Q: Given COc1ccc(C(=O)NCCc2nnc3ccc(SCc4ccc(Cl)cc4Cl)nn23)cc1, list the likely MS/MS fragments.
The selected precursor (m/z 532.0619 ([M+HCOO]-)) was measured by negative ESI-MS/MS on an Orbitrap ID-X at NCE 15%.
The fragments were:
30-100%: m/z 44.9978	296.1136	486.0539
